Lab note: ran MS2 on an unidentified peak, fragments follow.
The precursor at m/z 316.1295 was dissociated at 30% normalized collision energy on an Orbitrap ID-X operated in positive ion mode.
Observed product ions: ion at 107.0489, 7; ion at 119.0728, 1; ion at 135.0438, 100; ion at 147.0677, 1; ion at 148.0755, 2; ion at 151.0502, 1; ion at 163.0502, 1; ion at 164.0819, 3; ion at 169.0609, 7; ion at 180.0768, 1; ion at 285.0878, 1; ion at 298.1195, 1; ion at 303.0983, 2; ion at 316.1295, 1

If [M+H]+ is correct, the neutral compound is 316.1295 - 1.0073 = 315.1222 Da.
Mass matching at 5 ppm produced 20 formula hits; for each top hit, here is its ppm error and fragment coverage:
C16H17N3O4 +1.0 ppm, 99%
C9H17N9O2S -1.2 ppm, 99%
C13H18FN3O5 -2.6 ppm, 99%
Result: C16H17N3O4 (+1.0 ppm, RDBE 10). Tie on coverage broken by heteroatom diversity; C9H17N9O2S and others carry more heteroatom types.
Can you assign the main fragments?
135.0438 C8H7O2+, loss of C8H11N3O2
107.0489 C7H7O+, loss of C9H11N3O3
Portions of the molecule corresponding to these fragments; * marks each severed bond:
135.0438 *Cc1ccc(C(=O)O)cc1
107.0489 *C(=O)c1ccc(*)cc1
Structure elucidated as Cc1n[nH]c(=O)c(C(=O)N(C)Cc2ccc(C(=O)O)cc2)c1C; its formula is C16H17N3O4.
